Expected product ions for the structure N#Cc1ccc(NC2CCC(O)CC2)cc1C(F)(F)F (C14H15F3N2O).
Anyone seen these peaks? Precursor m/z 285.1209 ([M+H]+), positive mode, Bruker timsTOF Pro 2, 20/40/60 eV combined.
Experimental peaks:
- Large, over 30%: 285.122 [C14H16F3N2O+], 167.042 [C8H5F2N2+]
- Medium, 5 to 30%: 187.049 [C8H6F3N2+], 81.070 [C6H9+], 79.054 [C6H7+], 140.031, 150.015 [C8H2F2N+]
- Small, up to 5%: 97.065 [C6H9O+], 117.045 [C7H5N2+], 77.039 [C6H5+], 120.024, 90.034
